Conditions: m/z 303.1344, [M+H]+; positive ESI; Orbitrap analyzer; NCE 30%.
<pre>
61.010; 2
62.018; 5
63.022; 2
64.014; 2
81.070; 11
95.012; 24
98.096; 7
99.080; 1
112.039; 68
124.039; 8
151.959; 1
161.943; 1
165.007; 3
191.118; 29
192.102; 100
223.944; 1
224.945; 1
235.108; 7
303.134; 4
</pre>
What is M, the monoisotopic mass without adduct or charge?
302.1267
Which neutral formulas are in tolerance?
C8H20ClFN6O3 (+0.6 ppm), C9H18N8O2S (-0.7 ppm), C16H18N2O4 (+1.5 ppm), C8H22N4O6S (+3.7 ppm), C13H25ClF2OS (-3.8 ppm); 21 CHNOPSFCl formulas within 5 ppm
Top-ranked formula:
C16H18N2O4
Which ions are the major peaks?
235.108 C12H15N2O3+, 192.102 C11H14NO2+, 191.118 C11H15N2O+, 124.039 C6H6NO2+, 112.039 C5H6NO2+, 98.096 C6H12N+, 95.012 C5H3O2+, 81.070 C6H9+
Annotated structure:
O=C(NC1CCCCC1NC(=O)c1ccco1)c1ccco1
